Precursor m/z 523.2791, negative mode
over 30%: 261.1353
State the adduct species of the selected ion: [2M-H]-. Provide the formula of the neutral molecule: C13H18N4O2. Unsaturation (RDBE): 7. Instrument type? Bruker timsTOF Pro 2. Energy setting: 20 eV. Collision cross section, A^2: 253.5.
